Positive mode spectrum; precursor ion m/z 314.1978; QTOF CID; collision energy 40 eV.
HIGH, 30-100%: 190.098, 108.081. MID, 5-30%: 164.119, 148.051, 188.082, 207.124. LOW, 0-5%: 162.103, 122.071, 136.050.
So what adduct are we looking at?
[M+H]+
What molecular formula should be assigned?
C17H23N5O
What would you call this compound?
3-[(1,5-dimethyl-1H-pyrrol-2-yl)methyl]-1-[6-(pyrrolidin-1-yl)pyridin-3-yl]urea
Any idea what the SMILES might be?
Cc1ccc(CNC(=O)Nc2ccc(N3CCCC3)nc2)n1C
